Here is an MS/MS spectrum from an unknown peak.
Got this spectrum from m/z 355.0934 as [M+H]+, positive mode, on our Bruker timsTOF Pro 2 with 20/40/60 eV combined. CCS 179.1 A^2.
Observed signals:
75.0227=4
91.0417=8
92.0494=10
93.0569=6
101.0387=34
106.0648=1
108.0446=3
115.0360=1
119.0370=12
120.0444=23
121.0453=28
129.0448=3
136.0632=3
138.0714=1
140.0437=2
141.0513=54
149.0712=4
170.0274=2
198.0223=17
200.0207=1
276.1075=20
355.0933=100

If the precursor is [M+H]+, then M = 355.0934 - 1.0073 = 354.0861 Da.
10 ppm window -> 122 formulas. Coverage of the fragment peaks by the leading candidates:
C11H14N8O4S +0.7 ppm, 100%
C10H12FN10O2P -1.4 ppm, 100%
C16H16F2N2O3S +3.3 ppm, 100%
No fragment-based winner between C16H16F2N2O3S and C11H14N8O4S; C16H16F2N2O3S is assigned (+3.3 ppm, RDBE 9).
Sub-formulas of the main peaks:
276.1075 C15H14F2N2O+, loss of CH3O2S
198.0223 C8H8NO3S+, loss of C8H9F2N
141.0513 C8H7F2+, loss of C8H10N2O3S
121.0453 C8H6F+, loss of C8H11FN2O3S
120.0444 C7H6NO+, loss of C9H11F2NO2S
119.0370 C7H5NO+, loss of C9H12F2NO2S
101.0387 C8H5+, loss of C8H12F2N2O3S
The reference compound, CS(=O)(=O)Nc1cccc(C(=O)NCCc2c(F)cccc2F)c1, has the formula C16H16F2N2O3S.
